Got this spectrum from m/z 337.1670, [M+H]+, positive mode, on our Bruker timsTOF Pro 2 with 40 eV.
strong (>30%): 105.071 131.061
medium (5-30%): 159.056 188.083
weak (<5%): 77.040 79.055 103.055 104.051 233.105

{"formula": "C19H20N4O2", "smiles": "CC(c1ccccc1)N(CC(N)=O)C(=O)Cc1c[nH]c2ncccc12"}
